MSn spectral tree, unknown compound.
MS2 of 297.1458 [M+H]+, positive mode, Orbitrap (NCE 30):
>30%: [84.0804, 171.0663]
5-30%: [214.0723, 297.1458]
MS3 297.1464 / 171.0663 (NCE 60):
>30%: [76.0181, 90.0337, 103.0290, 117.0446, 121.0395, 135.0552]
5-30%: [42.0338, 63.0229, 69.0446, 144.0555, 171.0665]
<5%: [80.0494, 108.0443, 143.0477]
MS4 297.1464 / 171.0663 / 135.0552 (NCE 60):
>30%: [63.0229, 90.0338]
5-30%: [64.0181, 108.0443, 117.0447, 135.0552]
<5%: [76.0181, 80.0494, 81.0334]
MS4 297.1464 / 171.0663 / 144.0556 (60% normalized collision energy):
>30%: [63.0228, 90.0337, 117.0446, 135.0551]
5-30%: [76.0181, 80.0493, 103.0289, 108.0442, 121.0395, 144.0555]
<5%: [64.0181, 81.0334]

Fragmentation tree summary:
C15H17N6O+, minus C6H10N2O gives C9H7N4+, minus CHN gives C8H6N3+
formula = C15H16N6O
smiles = CN1CCCC1c1nc(-c2ccnc(-n3ccnc3)c2)no1
